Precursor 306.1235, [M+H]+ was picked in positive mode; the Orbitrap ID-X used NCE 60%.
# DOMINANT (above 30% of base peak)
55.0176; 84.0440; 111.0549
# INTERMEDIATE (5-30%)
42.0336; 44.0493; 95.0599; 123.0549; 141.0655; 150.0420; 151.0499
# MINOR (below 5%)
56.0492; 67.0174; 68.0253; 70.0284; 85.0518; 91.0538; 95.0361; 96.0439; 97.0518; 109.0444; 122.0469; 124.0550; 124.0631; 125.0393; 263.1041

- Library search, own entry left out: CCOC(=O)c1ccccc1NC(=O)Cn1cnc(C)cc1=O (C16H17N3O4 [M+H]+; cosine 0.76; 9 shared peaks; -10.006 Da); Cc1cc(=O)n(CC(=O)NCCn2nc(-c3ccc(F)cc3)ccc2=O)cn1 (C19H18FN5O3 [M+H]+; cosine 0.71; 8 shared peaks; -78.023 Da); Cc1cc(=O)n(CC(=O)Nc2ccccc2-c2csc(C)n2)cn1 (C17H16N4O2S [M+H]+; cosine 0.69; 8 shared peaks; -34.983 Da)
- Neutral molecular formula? C15H16FN3O3
- Annotated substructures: amide, benzene ring, pyrimidine, aryl fluoride
- Proposed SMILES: Cc1cc(=O)n(CC(=O)NCCOc2ccc(F)cc2)cn1
